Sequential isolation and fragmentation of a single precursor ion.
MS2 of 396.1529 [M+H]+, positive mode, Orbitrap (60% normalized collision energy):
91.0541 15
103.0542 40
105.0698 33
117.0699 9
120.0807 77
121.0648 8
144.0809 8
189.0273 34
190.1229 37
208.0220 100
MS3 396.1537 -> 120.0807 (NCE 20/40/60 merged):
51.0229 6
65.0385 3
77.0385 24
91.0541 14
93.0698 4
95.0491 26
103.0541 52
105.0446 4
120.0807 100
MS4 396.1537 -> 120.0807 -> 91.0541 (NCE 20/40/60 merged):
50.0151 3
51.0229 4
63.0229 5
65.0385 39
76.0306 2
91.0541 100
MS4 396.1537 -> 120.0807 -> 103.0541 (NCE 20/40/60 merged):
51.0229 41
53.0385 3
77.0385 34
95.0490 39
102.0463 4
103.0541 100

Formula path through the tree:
C19H21F3N3O3+ -(C11H11F3N2O3)-> C8H10N+ -(CH3N)-> C7H7+
C19H21F3N3O3+ -(C11H11F3N2O3)-> C8H10N+ -(H3N)-> C8H7+
1. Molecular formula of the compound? C19H20F3N3O3
2. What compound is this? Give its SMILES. O=C(NC(CN1CCOCC1)c1ccccc1)c1cc(C(F)(F)F)c[nH]c1=O
